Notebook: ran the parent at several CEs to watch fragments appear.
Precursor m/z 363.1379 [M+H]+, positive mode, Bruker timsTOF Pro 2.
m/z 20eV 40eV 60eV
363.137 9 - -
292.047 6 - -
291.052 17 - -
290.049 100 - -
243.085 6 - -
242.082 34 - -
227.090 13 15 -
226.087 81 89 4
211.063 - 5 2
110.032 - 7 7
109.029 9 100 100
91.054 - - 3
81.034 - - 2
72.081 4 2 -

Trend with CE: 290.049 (C14H12NO4S+) dominant early, 109.029 (C6H5O2+) dominant late.
{"fragments": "290.049 C14H12NO4S+, 226.087 C14H12NO2+, 109.029 C6H5O2+", "formula": "C18H22N2O4S", "smiles": "CCN(CC)S(=O)(=O)c1ccc2c(c1)CCN2C(=O)c1occc1C"}
